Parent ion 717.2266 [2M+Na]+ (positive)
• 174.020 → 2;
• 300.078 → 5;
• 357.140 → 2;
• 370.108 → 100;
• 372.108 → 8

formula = C18H21NO4S
fragments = 370.108 C18H21NNaO4S+
smiles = CCS(=O)(=O)CC(=O)NC(C)c1ccc(Oc2ccccc2)cc1
instrument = Bruker timsTOF Pro 2
collision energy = 40 eV
ccs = 259.8
